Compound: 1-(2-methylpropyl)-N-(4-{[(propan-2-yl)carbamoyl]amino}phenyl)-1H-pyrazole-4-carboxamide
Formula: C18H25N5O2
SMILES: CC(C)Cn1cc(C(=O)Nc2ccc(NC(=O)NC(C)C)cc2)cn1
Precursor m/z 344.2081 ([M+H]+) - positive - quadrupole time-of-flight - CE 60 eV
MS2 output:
95.025  100 [C4H3N2O+]
107.061  7 [C6H7N2+]
109.076  3 [C6H9N2+]
135.056  2 [C7H7N2O+]
151.087  7 [C8H11N2O+]
